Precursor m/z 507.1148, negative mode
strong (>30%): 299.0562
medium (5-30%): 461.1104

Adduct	[M+HCOO]-
Formula	C22H22O11
Np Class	Shikimates and Phenylpropanoids; Flavonoids
Smiles	COc1ccc(-c2cc(=O)c3c(O)cc(OC4OC(CO)C(O)C(O)C4O)cc3o2)cc1O
Reported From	Ferulopsis hystrix, Galium verum, among others
Instrument	Orbitrap ID-X
Collision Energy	15% (normalized)
